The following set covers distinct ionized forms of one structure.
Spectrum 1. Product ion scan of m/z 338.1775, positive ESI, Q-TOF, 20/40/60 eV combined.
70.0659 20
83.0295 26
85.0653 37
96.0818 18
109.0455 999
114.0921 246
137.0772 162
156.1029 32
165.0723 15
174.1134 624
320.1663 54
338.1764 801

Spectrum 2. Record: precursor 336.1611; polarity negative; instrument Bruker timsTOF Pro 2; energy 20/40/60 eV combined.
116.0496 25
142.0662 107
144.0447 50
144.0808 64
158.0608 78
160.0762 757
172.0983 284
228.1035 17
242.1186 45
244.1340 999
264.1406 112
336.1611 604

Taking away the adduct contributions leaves 337.1702 from 338.1775 as [M+H]+, 337.1684 from 336.1611 as [M-H]-.
formula: C18H24FNO4
fragments: from the [M+H]+ precursor, 320.1663 C18H23FNO3+, 174.1134 C8H16NO3+, 137.0772 C9H10F+, 114.0921 C6H12NO+, 109.0455 C7H6F+
smiles: CC(Cc1ccccc1F)C(=O)N(CCC(=O)O)CC1CCCO1
